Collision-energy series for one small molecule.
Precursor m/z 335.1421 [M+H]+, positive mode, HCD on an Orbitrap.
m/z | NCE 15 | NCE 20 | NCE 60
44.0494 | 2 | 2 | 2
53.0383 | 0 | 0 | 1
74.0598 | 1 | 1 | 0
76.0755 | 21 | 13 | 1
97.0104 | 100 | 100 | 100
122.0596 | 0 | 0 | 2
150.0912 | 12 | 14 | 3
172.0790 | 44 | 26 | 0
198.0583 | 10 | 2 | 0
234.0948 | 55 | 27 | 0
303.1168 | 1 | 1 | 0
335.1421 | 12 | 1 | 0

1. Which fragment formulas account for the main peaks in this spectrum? 172.0790 C8H14NOS+, 97.0104 C5H5S+, 76.0755 C3H10NO+
2. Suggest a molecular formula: C17H22N2O3S
3. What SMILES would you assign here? CCOc1ccccc1NC(=O)N(CCOC)Cc1ccsc1
